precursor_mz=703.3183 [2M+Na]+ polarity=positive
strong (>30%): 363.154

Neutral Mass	340.1648
Formula	C17H20N6O2
Fragments	363.154 C17H20N6NaO2+
Instrument	Bruker timsTOF Pro 2
Collision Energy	20 eV
Ccs	247.2
